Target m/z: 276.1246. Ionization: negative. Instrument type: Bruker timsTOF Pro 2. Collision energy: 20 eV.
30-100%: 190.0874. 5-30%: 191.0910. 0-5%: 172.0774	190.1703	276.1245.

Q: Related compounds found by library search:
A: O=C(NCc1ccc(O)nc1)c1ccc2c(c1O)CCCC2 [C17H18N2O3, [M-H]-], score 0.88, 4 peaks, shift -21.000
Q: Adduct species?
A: [M-H]-
Q: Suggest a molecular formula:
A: C15H19NO4
Q: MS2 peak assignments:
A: 190.0874 C11H12NO2-; 172.0774 C11H10NO-
Q: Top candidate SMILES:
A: COC(=O)CCNC(=O)c1cc2c(cc1O)CCCC2
